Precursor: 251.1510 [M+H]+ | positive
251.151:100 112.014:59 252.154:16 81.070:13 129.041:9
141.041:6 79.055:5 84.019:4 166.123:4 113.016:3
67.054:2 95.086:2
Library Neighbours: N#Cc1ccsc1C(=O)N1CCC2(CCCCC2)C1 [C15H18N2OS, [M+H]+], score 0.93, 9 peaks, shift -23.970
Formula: C12H18N4O2
Groups: amide; pyrrolidine
Smiles: O=C(c1nc(=O)[nH][nH]1)N1CCC2(CCCCC2)C1
Instrument: Bruker timsTOF Pro 2
Collision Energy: 20/40/60 eV combined
Ccs: 157.9
